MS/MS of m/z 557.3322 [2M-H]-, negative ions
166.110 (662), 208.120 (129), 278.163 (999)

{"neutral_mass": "279.1695", "formula": "C13H21N5O2", "precursor_ion": "C26H41N10O4-", "fragments": "278.163 C13H20N5O2-, 208.120 C9H14N5O-, 166.110 C7H12N5-", "smiles": "O=C(CC1(O)CCC1)N1CCCCC1Cc1nn[nH]n1", "name": "2-(1-hydroxycyclobutyl)-1-{2-[(2H-1,2,3,4-tetrazol-5-yl)methyl]piperidin-1-yl}ethan-1-one", "instrument": "Bruker timsTOF Pro 2", "collision_energy": "20/40/60 eV combined", "ccs": "234.2"}
